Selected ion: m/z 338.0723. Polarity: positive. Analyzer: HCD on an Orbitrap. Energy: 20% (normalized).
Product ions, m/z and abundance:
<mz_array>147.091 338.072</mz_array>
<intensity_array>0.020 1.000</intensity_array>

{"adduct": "[M+H]+", "formula": "C15H16ClN3O2S", "precursor_ion": "C15H17ClN3O2S+", "smiles": "O=S(=O)(NC1CCN(c2ccccn2)C1)c1cccc(Cl)c1"}
